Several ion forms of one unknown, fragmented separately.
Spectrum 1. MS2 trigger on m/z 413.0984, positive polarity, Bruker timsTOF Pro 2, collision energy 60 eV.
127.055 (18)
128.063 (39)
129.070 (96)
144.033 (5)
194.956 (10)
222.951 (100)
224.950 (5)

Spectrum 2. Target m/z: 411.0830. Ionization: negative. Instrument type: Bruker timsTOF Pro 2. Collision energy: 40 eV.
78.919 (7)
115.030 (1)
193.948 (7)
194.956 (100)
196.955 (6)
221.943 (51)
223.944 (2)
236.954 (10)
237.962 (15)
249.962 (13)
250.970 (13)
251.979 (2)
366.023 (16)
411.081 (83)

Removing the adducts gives 412.0911 from 413.0984 as [M+H]+, 412.0903 from 411.0830 as [M-H]-.
FORMULA	C20H21BrN4O
FRAGMENTS	from the [M+H]+ precursor, 222.951 C8H4BrN2O+, 194.956 C7H4BrN2+, 129.070 C10H9+, 128.063 C10H8+, 127.055 C10H7+
SMILES	CN(C)C1(CNC(=O)c2c[nH]c3ncc(Br)cc23)Cc2ccccc2C1
